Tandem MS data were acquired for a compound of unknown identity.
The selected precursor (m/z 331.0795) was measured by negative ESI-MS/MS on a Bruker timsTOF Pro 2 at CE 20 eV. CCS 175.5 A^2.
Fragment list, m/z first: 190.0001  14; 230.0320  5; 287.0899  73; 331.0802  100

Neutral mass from [M-H]-: 331.0795 + 1.0073 = 332.0868 Da.
Formula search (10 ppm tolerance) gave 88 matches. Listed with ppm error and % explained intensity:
C9H17FN2O10 +0.2 ppm, 100%
C13H12N6O5 -0.4 ppm, 100%
C13H20N2O4S2 +1.0 ppm, 100%
C12H16N2O9 +3.6 ppm, 100%
Fragment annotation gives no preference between C13H20N2O4S2 and C13H12N6O5; C13H20N2O4S2 is the formula (+1.0 ppm, RDBE 5).
Product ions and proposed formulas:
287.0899 C12H19N2O2S2-, loss of carbon dioxide (CO2)
230.0320 C9H12NO2S2-, loss of C4H7NO2
190.0001 C6H8NO2S2-, loss of C7H11NO2
Fragment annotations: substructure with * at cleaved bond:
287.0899 *CN1CCC(NS(=O)(=O)c2sc(C)cc2C)CC1
190.0001 *NS(=O)(=O)c1sc(C)cc1C
So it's C1(NS(=O)(=O)c2sc(C)cc2C)CCN(CC(=O)O)CC1, which fits C13H20N2O4S2.
